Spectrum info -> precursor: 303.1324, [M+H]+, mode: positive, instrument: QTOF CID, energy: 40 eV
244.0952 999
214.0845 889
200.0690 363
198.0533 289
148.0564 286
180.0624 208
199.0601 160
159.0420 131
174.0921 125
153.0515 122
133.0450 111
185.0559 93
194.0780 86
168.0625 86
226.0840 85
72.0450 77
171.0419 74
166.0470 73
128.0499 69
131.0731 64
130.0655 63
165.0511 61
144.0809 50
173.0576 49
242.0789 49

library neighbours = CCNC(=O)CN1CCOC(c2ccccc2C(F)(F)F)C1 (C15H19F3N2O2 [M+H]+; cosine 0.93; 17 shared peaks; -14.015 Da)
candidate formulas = C14H17F3N2O2 (+3.0 ppm), C8H20ClFN6O3 (-6.0 ppm), C9H18N8O2S (-7.3 ppm), C11H21F3N2O2S (-8.1 ppm), C11H18N4O6 (+8.2 ppm); 38 CHNOPSFCl formulas within 10 ppm
formula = C14H17F3N2O2
fragments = 244.0952 C12H13F3NO+; 214.0845 C11H11F3N+; 200.0690 C10H9F3N+; 199.0601 C10H8F3N+; 198.0533 C10H7F3N+; 180.0624 C10H8F2N+; 159.0420 C8H6F3+; 153.0515 C9H7F2+
rdbe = 6
name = N-methyl-2-{2-[2-(trifluoromethyl)phenyl]morpholin-4-yl}acetamide
smiles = CNC(=O)CN1CCOC(c2ccccc2C(F)(F)F)C1
